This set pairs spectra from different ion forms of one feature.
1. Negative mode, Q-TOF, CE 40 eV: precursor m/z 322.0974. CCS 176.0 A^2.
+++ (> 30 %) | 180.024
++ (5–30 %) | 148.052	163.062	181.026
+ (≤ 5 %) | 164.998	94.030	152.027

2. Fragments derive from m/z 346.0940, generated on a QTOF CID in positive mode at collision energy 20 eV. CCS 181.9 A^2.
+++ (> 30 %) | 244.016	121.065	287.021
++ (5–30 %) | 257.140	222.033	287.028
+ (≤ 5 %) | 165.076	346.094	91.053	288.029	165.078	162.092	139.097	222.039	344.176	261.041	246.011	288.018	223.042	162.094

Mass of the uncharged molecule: 323.1047 from 322.0974 as [M-H]-; 323.1048 from 346.0940 as [M+Na]+.
What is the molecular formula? C13H17N5O3S. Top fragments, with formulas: from the [M-H]- precursor, 180.024 C7H6N3OS-, 148.052 C7H6N3O-. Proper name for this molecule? 1-(2-{[5-(furan-2-yl)-4-methyl-4H-1,2,4-triazol-3-yl]sulfanyl}acetyl)-3-(propan-2-yl)urea. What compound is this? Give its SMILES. CC(C)NC(=O)NC(=O)CSc1nnc(-c2ccco2)n1C.
